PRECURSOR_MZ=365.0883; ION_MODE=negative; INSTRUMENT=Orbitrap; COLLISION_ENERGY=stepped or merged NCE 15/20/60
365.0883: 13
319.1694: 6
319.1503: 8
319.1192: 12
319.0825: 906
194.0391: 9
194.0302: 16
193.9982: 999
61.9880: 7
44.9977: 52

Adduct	[M+HCOO]-
Formula	C14H16ClF3N2O
Smiles	O=C(Nc1ccc(Cl)c(C(F)(F)F)c1)NC1CCCCC1
